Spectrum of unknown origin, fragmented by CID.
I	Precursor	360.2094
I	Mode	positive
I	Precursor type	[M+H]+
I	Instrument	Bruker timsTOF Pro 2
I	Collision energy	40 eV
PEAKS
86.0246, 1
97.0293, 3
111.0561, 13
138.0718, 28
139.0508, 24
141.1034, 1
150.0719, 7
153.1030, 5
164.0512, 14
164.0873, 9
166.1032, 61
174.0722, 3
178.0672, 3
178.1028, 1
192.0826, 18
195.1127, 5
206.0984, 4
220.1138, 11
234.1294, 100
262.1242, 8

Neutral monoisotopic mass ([M+H]+): 360.2094 - 1.0073 = 359.2021 Da
Note: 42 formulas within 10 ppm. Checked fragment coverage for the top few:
C20H26FN3O2 +3.4 ppm, 93%
C15H27ClFN7 +5.8 ppm, 84%
C13H23F2N9O +7.7 ppm, 83%
C15H29N5O3S +8.4 ppm, 90%
Fragment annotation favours C20H26FN3O2, with a +3.4 ppm error and RDBE of 9.
Which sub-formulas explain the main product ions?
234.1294 C14H17FNO+, loss of C6H10N2O
220.1138 C13H15FNO+, loss of C7H12N2O
192.0826 C11H11FNO+, loss of C9H16N2O
166.1032 C10H13FN+, loss of C10H14N2O2
164.0512 C9H7FNO+, loss of C11H20N2O
139.0508 C6H7N2O2+, loss of C14H20FN
138.0718 C8H9FN+, loss of C12H18N2O2
Formula C20H26FN3O2 - structure Cc1ccc(F)c2c1N(C(=O)CCCc1nc(C(C)(C)C)no1)CCC2.
Isomers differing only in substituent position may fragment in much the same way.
